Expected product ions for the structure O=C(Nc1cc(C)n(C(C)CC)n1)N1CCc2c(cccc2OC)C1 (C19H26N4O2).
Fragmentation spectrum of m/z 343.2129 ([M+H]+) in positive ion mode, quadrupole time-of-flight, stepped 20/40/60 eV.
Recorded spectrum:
{"mz_array": [105.0705, 124.0514, 132.0816, 135.0813, 147.0782, 164.1079, 180.1139, 343.2137],
 "intensity_array": [13, 83, 8, 38, 9, 63, 39, 100]}
